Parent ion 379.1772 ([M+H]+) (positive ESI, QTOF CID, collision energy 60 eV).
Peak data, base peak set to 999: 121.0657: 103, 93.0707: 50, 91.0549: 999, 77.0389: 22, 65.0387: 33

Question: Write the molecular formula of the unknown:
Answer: C21H22N4O3
Question: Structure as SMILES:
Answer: COc1ccccc1CN1CCN(C(=O)c2cccc(-c3nnco3)c2)CC1
